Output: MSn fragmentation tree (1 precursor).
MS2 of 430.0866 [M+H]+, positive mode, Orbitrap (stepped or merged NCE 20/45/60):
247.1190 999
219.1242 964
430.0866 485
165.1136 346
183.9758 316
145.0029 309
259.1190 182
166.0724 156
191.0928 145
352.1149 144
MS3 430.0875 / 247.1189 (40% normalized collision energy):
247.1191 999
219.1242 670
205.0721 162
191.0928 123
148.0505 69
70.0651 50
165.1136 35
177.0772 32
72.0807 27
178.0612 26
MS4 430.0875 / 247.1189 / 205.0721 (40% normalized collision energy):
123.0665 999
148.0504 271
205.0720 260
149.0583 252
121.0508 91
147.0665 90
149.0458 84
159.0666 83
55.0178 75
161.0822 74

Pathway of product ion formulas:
C19H21BrN5O2+, minus C7H6BrN gives C12H15N4O2+, minus C3H6 gives C9H9N4O2+
1. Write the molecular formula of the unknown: C19H20BrN5O2
2. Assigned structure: O=C(Nc1cncnc1N1CCCC1)C1CC(=O)N(c2cccc(Br)c2)C1
